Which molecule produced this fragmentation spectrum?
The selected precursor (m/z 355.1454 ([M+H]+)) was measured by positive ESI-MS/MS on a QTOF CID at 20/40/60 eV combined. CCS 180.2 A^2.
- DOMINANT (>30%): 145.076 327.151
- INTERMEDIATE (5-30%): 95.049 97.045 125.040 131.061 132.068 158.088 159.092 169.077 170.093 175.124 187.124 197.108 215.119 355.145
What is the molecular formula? C20H19FN2O3
Compound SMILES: C1CCCC12C(=O)Nc1ccccc1N2C(=O)COc1ccccc1F
